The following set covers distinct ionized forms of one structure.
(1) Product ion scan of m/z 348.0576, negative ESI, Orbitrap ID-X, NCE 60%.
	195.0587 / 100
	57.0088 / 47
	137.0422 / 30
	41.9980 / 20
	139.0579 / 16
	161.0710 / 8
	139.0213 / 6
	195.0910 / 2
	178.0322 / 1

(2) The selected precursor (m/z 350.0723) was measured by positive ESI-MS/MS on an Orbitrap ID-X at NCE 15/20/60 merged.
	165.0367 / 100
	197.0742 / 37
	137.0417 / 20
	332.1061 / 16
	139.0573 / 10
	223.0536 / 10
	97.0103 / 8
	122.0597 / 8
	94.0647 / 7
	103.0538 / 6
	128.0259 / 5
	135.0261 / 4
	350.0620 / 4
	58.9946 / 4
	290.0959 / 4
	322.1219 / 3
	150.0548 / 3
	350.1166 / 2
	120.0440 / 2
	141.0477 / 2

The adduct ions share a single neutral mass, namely 349.0649 from 348.0576 as [M-H]-, 349.0650 from 350.0723 as [M+H]+.
Top-ranked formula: C16H16ClN3O2S
For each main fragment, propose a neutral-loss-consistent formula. from the [M-H]- precursor, 57.0088 CHN2O-; 41.9980 CNO-
Best-matching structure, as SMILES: O=C(NNC(=O)c1csc2c1CCCC2)Nc1cccc(Cl)c1
